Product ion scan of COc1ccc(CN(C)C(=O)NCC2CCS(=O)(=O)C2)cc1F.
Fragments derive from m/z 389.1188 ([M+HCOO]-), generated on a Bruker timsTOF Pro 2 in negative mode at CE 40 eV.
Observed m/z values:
63.963 11
78.985 7
90.985 30
105.032 3
110.017 18
110.061 15
114.038 5
117.000 4
117.003 4
125.041 100
126.001 5
138.037 3
152.051 3
174.023 30
277.136 4
279.151 4
313.065 3
343.114 16
Ion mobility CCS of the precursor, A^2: 189.7
